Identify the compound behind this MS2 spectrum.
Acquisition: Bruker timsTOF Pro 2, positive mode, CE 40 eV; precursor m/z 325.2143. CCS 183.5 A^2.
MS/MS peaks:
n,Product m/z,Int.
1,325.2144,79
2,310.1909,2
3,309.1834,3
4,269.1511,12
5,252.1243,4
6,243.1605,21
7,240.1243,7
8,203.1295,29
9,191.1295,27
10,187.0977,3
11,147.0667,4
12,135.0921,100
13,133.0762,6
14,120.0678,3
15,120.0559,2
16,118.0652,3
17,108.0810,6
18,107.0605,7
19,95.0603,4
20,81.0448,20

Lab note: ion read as [M+H]+, so M = 325.2143 - 1.0073 = 324.2070 Da.
10 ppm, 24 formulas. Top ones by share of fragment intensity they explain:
C15H25FN6O -1.1 ppm, 82%
C18H24N6 +2.4 ppm, 100%
C17H29ClN4 -3.2 ppm, 70%
C17H28N2O4 +6.5 ppm, 74%
C15H28N6S -8.0 ppm, 80%
On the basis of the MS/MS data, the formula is C18H24N6 (+2.4 ppm; 10 rings and double bonds).
Explained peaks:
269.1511 C14H17N6+, loss of butene (C4H8)
243.1605 C14H19N4+, loss of C4H6N2
203.1295 C11H15N4+, loss of C7H10N2
191.1295 C10H15N4+, loss of C8H10N2
135.0921 C8H11N2+, loss of C10H14N4
107.0605 C6H7N2+, loss of C12H18N4
81.0448 C4H5N2+, loss of C14H20N4
Best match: 1-{2-tert-butylpyrazolo[1,5-a]pyrazin-4-yl}-3-(1H-pyrazol-5-yl)piperidine (C18H24N6), SMILES CC(C)(C)c1cc2c(N3CCCC(c4ccn[nH]4)C3)nccn2n1
